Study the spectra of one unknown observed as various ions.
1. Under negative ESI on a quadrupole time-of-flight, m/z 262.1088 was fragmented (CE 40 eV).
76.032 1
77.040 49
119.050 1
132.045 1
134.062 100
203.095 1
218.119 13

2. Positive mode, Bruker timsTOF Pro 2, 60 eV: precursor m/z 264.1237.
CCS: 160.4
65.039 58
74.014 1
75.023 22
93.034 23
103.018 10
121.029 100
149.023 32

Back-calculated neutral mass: 263.1161 from 262.1088 as [M-H]-, 263.1164 from 264.1237 as [M+H]+.
1. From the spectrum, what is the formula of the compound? C14H17NO4
2. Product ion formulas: from the [M-H]- precursor, 218.119 C13H16NO2-, 134.062 C8H8NO-, 77.040 C6H5-
3. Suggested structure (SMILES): CN(CC1CCOC1)C(=O)c1cccc(C(=O)O)c1
4. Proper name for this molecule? 3-{methyl[(oxolan-3-yl)methyl]carbamoyl}benzoic acid
